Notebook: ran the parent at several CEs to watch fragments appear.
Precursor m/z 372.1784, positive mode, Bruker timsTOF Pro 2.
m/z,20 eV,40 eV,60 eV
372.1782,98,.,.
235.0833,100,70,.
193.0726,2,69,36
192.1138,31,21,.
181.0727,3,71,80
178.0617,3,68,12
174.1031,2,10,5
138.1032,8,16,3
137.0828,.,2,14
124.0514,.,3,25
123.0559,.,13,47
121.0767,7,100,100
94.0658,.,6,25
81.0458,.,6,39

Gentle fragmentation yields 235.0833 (C10H11N4O3+) as the main ion, while stronger fragmentation makes 121.0767 (C7H9N2+) the main ion.
{"adduct": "[M+H]+", "formula": "C17H21N7O3", "smiles": "Cn1c(=O)c2c(ncn2CCC(=O)N2CCCC2c2ccn[nH]2)n(C)c1=O", "name": "1,3-dimethyl-7-{3-oxo-3-[2-(1H-pyrazol-5-yl)pyrrolidin-1-yl]propyl}-2,3,6,7-tetrahydro-1H-purine-2,6-dione"}
